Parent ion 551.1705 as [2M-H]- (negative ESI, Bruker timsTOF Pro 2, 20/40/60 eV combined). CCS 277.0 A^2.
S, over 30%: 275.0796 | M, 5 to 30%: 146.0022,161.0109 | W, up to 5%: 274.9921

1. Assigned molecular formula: C9H16N4O4S
2. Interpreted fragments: 146.0022 C3H4N3O2S-
3. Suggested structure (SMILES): CC(C)CC(NS(=O)(=O)c1cnn(C)n1)C(=O)O
